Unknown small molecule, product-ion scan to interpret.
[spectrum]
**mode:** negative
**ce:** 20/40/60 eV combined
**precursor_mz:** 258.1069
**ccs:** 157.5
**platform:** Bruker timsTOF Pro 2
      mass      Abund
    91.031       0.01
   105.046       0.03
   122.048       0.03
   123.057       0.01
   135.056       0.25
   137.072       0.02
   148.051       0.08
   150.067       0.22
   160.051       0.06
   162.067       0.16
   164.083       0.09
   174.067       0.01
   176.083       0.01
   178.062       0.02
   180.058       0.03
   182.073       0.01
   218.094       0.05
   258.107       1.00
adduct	[M-H]-
formula	C11H15F2N3O2
groups	phenol, alcohol, tertiary amine, pyrimidine
smiles	Cc1nc(O)c2c(n1)CN(CC(C)(O)C(F)F)C2
name	6-(3,3-difluoro-2-hydroxy-2-methylpropyl)-2-methyl-5H,6H,7H-pyrrolo[3,4-d]pyrimidin-4-ol
